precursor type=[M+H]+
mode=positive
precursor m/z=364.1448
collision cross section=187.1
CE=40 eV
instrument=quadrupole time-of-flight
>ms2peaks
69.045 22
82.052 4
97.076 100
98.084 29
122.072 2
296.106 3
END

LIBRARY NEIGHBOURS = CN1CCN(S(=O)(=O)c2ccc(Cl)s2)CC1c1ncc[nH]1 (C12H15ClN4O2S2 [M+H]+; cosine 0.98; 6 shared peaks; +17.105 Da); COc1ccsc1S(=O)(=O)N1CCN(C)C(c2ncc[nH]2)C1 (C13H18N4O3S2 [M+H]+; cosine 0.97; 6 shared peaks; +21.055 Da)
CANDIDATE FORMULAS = C16H27ClNO4P (+2.5 ppm), C16H21N5O3S (+2.8 ppm), C10H22N9O2PS (+5.6 ppm), C13H23Cl2N7O (+9.4 ppm); 86 CHNOPSFCl formulas within 10 ppm
FORMULA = C16H21N5O3S
NAME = 4-{[3-(1H-imidazol-2-yl)-4-methylpiperazin-1-yl]sulfonyl}-N-methylbenzamide
SMILES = CNC(=O)c1ccc(S(=O)(=O)N2CCN(C)C(c3ncc[nH]3)C2)cc1
